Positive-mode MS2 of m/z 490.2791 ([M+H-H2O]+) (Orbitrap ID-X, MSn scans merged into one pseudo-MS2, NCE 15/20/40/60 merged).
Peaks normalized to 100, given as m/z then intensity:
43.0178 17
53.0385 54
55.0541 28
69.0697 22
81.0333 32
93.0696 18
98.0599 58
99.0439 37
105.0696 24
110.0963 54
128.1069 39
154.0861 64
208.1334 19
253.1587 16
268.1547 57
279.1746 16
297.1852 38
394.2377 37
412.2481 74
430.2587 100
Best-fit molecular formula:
C27H41NO8
Predicted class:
Fatty Acyls
Annotation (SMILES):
CC(=O)OC(C)C=CC(=O)NC1CC(C)C(CC=C(C)C=CC2OC(C)(O)CC3(CO3)C2O)OC1C
Organisms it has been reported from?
Burkholderia thailandensis
